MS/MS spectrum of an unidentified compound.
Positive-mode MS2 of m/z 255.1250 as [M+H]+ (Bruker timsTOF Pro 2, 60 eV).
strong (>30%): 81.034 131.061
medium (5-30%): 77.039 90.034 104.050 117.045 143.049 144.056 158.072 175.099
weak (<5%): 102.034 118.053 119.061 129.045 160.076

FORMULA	C14H14N4O
SMILES	CNc1nc(NCc2ccco2)c2ccccc2n1
NAME	N4-[(furan-2-yl)methyl]-N2-methylquinazoline-2,4-diamine
